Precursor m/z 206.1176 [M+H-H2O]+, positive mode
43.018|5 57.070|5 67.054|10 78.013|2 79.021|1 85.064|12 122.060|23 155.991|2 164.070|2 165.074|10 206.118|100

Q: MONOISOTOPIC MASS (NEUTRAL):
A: 223.1208
Q: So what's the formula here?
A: C12H17NO3
Q: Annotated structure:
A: Cc1cc(C(=O)O)c(C)n1C1CCCOC1
Q: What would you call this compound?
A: 2,5-dimethyl-1-(oxan-3-yl)-1H-pyrrole-3-carboxylic acid
Q: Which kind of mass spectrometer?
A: Orbitrap ID-X
Q: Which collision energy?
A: NCE 20%
